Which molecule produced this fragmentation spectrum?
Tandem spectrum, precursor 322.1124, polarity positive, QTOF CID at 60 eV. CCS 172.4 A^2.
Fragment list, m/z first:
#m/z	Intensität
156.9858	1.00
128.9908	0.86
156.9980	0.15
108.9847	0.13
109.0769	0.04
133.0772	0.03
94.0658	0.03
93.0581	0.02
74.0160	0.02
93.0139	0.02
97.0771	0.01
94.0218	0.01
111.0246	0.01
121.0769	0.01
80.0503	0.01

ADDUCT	[M+H]+
FORMULA	C16H17ClFN3O
SMILES	Cc1n[nH]c(C)c1C1CCCN1C(=O)c1ccc(F)cc1Cl
